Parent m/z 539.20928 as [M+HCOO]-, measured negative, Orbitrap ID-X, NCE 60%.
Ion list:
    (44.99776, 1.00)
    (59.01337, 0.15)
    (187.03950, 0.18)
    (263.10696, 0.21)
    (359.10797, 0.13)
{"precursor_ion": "C27H33F2O9-", "fragments": "59.01337 C2H3O2-, 44.99776 CHO2-", "formula": "C26H32F2O7", "groups": "ester; ketone; alcohol; steroid-type tetracycle", "name": "fluocinonide", "smiles": "CC(=O)OCC(=O)C12OC(C)(C)OC1CC1C3CC(F)C4=CC(=O)C=CC4(C)C3(F)C(O)CC12C"}
